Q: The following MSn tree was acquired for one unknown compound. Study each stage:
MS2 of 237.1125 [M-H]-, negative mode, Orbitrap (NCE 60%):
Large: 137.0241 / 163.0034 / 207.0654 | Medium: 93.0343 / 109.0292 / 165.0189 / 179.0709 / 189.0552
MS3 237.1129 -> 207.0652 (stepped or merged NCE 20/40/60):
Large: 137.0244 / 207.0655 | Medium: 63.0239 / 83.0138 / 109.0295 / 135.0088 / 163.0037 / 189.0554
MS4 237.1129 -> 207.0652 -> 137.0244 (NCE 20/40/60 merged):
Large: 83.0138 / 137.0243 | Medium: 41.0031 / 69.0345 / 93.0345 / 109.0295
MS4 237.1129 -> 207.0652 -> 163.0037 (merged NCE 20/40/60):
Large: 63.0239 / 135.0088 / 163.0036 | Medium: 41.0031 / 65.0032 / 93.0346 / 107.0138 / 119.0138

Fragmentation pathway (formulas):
C13H17O4- -(C2H6)-> C11H11O4- -(C4H6O)-> C7H5O3-
C13H17O4- -(C2H6)-> C11H11O4- -(C3H8)-> C8H3O4-
{"formula": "C13H18O4", "name": "Deoxyphomalone", "smiles": "CCCC(=O)c1c(OC)cc(O)c(CC)c1O", "reported_from": "Leptosphaeria etheridgei"}
